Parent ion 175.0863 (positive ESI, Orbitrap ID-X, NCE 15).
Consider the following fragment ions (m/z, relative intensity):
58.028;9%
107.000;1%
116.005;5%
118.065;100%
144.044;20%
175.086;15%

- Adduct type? [M+H]+
- Neutral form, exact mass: 174.0793
- Which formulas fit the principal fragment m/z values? 144.044 C9H6NO+; 118.065 C8H8N+; 58.028 C2H4NO+
- List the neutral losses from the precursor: CH5N (methylamine) to 144.044
- Based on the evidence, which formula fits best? C10H10N2O
- Degree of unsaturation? 7
- Which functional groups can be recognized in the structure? amide; benzene ring; indole
- Connectivity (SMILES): N(C)C(=O)c1cc2ccccc2[nH]1
- Can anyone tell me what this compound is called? N-methyl-1H-indole-2-carboxamide
- Which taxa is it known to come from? Neosartorya pseudofischeri, Aspergillus fischeri
